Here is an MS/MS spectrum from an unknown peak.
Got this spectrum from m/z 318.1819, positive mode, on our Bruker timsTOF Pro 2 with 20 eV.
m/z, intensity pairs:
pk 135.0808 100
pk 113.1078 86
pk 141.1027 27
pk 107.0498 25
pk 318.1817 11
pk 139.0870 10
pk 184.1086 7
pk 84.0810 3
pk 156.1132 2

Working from [M+H]+: M = 318.1819 - 1.0073 = 317.1746 Da.
Candidates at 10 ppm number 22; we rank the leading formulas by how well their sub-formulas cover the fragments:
C10H23N9OS 0.0 ppm, 100%
C14H24FN3O4 -1.5 ppm, 100%
C17H23N3O3 +2.2 ppm, 100%
C12H24ClN7O +4.8 ppm, 100%
C11H24N7O2P +5.4 ppm, 100%
Equal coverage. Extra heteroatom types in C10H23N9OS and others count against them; C17H23N3O3 stands (+2.2 ppm, RDBE 8).
Fragments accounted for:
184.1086 C8H14N3O2+, loss of C9H10O
141.1027 C7H13N2O+, loss of C10H11NO2
139.0870 C7H11N2O+, loss of C10H13NO2
135.0808 C9H11O+, loss of C8H13N3O2
113.1078 C6H13N2+, loss of C11H11NO3
107.0498 C7H7O+, loss of C10H17N3O2; hydroxybenzyl
ID: CC(Cc1ccc(O)cc1)NC(=O)N1CCN(C2CC2)C(=O)C1  FORMULA: C17H23N3O3
